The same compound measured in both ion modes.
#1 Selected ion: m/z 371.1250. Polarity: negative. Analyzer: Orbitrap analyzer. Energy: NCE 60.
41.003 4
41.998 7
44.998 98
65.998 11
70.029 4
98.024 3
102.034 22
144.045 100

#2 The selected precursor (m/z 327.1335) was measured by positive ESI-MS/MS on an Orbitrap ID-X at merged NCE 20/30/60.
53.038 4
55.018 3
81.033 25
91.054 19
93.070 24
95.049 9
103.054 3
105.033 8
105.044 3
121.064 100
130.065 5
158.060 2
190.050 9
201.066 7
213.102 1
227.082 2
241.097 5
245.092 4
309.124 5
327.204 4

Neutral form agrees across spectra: 326.1268 from 371.1250 as [M+HCOO]-; 326.1262 from 327.1335 as [M+H]+.
{"formula": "C18H18N2O4", "fragments": "from the [M+H]+ precursor, 121.064 C8H9O+, 95.049 C6H7O+, 93.070 C7H9+, 91.054 C7H7+, 81.033 C5H5O+", "smiles": "CC(O)(CNC(=O)c1cc(-c2ccccc2)on1)Cc1ccco1"}
